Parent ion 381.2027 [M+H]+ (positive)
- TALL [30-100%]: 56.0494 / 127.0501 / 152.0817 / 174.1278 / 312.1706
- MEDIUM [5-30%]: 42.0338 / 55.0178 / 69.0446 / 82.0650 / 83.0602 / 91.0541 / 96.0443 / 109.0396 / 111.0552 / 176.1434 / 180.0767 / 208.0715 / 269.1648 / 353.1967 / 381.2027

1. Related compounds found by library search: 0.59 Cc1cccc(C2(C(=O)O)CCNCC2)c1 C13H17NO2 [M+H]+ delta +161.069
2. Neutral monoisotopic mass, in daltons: 380.1961
3. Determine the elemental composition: C20H24N6O2
4. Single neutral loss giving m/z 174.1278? C8H9N5O2
5. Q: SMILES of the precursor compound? Cc1nnc(Cn2nnc(C(=O)N3CCC(Cc4ccccc4)CC3)c2C)o1
6. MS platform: Orbitrap ID-X, MSn scans merged into one pseudo-MS2
7. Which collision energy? stepped or merged NCE 15/20/40/45/60
